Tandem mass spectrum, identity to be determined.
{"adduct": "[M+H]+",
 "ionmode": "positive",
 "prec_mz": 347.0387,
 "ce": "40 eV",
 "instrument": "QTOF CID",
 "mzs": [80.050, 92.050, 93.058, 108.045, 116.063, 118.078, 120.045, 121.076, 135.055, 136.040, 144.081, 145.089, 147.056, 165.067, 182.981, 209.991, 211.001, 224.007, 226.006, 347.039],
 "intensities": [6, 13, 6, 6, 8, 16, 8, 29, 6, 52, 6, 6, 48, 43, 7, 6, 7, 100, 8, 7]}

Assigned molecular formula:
C16H15BrN2O2
Q: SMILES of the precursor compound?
O=C(O)c1cccnc1CN1CCc2cc(Br)ccc2C1
